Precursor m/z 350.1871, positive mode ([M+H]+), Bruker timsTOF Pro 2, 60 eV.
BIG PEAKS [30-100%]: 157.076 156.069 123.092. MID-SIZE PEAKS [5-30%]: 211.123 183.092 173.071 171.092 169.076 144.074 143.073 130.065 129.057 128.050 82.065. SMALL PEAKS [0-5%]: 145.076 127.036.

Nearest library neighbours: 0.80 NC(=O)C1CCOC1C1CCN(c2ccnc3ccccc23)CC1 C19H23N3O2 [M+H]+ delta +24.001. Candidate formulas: C21H23N3O2 (+2.3 ppm), C15H25F2N3O4 (-4.3 ppm), C13H28ClN7S (-4.9 ppm), C10H25F2N5O6 (+7.3 ppm); 39 CHNOPSFCl formulas within 10 ppm. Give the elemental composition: C21H23N3O2. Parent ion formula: C21H24N3O2+. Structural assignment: CCOC(=O)c1cnc2ccccc2c1N1CCC(n2cccc2)CC1. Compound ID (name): ethyl 4-[4-(1H-pyrrol-1-yl)piperidin-1-yl]quinoline-3-carboxylate.
